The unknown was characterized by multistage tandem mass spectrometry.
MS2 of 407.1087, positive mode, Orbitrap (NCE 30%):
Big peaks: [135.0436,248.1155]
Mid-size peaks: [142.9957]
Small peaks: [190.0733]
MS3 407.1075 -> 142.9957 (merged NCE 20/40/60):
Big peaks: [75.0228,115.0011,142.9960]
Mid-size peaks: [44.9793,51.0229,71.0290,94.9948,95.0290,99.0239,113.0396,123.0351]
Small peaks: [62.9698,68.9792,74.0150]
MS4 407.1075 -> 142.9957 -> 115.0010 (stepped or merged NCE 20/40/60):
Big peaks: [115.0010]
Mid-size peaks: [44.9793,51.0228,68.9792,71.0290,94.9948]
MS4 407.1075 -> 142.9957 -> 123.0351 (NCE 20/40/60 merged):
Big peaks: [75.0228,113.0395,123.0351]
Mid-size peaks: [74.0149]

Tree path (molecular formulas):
C19H20FN2O5S+ -(C13H16N2O4)-> C6H4FOS+ -(CO)-> C5H4FS+
Adduct	[M+H]+
Formula	C19H19FN2O5S
Smiles	COCCNc1oc(-c2ccc(OC)cc2)nc1S(=O)(=O)c1ccc(F)cc1
